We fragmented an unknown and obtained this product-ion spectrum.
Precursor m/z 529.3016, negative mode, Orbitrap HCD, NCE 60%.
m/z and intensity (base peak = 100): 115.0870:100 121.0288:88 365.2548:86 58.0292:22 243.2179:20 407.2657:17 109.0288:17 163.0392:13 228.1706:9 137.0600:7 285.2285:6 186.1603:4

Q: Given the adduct [M-H]-, what is the neutral mass? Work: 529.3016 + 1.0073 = 530.3089 Da.
formula_candidates=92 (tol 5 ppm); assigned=C28H42N4O6; error=-2.9 ppm; rdbe=10
Product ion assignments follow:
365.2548 C19H33N4O3-, loss of C9H8O3
243.2179 C12H27N4O-, loss of C16H14O5
121.0288 C7H5O2-, loss of C21H36N4O4
115.0870 C5H11N2O-, loss of C23H30N2O5
58.0292 C2H4NO-, loss of C26H37N3O5
Our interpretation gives Kukoamine B (C28H42N4O6): N(CCCN)(CCCCNCCCNC(=O)CCc1ccc(O)c(O)c1)C(=O)CCc1ccc(O)c(O)c1
